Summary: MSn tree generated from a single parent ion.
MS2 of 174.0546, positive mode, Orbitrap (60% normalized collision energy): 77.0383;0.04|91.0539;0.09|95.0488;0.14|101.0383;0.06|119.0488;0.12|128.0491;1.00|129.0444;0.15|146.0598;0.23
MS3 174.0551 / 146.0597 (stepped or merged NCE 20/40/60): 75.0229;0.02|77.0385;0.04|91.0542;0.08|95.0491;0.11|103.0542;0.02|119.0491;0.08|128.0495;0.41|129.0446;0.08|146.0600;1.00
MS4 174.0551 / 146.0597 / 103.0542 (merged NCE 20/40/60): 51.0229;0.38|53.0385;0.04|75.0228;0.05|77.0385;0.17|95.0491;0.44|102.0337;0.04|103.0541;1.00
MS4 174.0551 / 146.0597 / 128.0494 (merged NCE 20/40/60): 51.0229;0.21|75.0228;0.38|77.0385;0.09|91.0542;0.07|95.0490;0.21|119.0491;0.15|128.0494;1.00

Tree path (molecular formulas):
C10H8NO2+, minus CO gives C9H8NO+, minus CHNO gives C8H7+
C10H8NO2+, minus CO gives C9H8NO+, minus H2O gives C9H6N+
ADDUCT	[M+H]+
FORMULA	C10H7NO2
SMILES	O=C(O)c1nccc2ccccc12
NAME	Isoquinoline-1-carboxylic acid
